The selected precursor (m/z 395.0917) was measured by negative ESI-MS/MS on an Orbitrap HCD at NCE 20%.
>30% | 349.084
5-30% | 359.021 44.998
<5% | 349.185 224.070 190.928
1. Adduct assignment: [M+HCOO]-
2. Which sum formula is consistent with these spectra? C19H15ClN4O
3. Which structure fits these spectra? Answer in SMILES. Nc1n[nH]c2cc(-c3ccc(=O)n(Cc4cccc(Cl)c4)c3)ccc12
